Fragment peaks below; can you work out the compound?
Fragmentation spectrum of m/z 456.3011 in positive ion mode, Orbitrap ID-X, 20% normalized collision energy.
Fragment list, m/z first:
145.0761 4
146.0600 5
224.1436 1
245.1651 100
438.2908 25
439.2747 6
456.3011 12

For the [M+H]+ case the neutral comes to 456.3011 - 1.0073 = 455.2938 Da.
Tolerance 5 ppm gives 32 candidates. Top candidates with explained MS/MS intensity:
C30H37N3O +0.4 ppm, 100%
C20H35F2N9O +1.2 ppm, 99%
C22H41N5O3S +1.8 ppm, 99%
C27H38FN3O2 -2.2 ppm, 96%
Result: C30H37N3O (+0.4 ppm, RDBE 14). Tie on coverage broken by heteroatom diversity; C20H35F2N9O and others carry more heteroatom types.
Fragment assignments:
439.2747 C30H35N2O+, loss of ammonia (H3N)
438.2908 C30H36N3+, loss of water (H2O)
245.1651 C15H21N2O+, loss of C15H17N
146.0600 C9H8NO+, loss of C21H30N2
145.0761 C9H9N2+, loss of C21H29NO
These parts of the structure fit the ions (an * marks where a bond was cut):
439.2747 *C(CN(C(=O)C1CC1c1ccccn1)c1ccc(-c2ccc(CCC)cc2)cc1)C(C)CC
245.1651 *C(CN(*)C(=O)C1CC1c1ccccn1)C(C)CC
146.0600 *C(=O)C1CC1c1ccccn1
So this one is (1R,2R)-2-PCCA, C30H37N3O, with SMILES CCCc1ccc(-c2ccc(N(CC(N)C(C)CC)C(=O)C3CC3c3ccccn3)cc2)cc1.
